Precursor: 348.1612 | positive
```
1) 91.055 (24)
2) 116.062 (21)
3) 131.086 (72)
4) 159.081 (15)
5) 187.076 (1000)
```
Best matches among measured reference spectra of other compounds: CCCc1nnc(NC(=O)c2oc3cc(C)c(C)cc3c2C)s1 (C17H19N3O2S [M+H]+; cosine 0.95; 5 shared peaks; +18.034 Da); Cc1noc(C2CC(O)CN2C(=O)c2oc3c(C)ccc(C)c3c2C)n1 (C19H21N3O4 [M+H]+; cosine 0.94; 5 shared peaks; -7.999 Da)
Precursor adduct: [M+H]+
What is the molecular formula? C19H22FNO4
Which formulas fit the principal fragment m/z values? 131.086 C7H12FO+
Write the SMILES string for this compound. C1(C(F)C(=O)OCC)CN(C(=O)c2oc3c(C)ccc(C)c3c2C)C1
Which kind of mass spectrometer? Bruker timsTOF Pro 2
Collision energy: 40 eV
CCS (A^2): 185.1
